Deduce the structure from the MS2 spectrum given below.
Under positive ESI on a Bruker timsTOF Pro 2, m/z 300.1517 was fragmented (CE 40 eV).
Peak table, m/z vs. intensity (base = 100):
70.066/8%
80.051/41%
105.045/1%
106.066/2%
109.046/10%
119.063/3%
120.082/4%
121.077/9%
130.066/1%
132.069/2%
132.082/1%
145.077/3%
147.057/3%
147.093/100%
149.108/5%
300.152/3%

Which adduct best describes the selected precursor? [M+H]+
What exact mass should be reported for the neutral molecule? 299.1434
Assign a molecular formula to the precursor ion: C17H19FN3O+
Which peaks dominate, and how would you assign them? 147.057 C8H7N2O+; 109.046 C7H6F+; 70.066 C4H8N+
Peak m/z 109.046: C7H6F+
To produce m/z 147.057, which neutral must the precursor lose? C9H12FN
Which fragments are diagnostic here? 109.046 = fluorobenzyl, 70.066 = pyrrolinium (proline/pyrrolidine immonium)
What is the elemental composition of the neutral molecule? C17H18FN3O
Compute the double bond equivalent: 10
Does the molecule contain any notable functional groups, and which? urea; benzene ring; pyridine; pyrrolidine; aryl fluoride
Can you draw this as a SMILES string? O=C(NCc1ccccc1F)N1CCCC1c1ccncc1
